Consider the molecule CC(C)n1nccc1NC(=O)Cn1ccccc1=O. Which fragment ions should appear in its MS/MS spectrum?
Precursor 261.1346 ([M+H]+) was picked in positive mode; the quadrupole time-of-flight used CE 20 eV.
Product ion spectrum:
peak 261.1351 0.05
peak 136.0398 1.00
peak 126.1031 0.49
peak 108.0448 0.10
peak 84.0563 0.08
peak 80.0501 0.02
Collision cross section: 158.3
